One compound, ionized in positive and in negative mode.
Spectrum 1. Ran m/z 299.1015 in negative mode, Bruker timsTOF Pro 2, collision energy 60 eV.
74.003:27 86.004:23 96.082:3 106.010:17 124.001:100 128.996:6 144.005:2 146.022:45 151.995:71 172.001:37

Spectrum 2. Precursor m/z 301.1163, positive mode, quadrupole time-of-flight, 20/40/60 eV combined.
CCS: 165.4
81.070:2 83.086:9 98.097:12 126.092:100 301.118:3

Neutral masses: 300.1088 from 299.1015 as [M-H]-; 300.1090 from 301.1163 as [M+H]+.
- Molecular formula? C14H15F3N2O2
- Assigned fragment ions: from the [M-H]- precursor, 172.001 C7HF3NO-; 146.022 C6H3F3N-; 106.010 C6HFN-; 96.082 C6H10N-
- Can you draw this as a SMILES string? O=C(Nc1cc(F)c(F)c(F)c1)C(=O)N1CCCCCC1
